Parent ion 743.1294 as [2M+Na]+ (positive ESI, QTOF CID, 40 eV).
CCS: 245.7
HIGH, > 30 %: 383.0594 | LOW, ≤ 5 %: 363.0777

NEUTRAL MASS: 360.0699
FORMULA: C18H17ClN2O2S
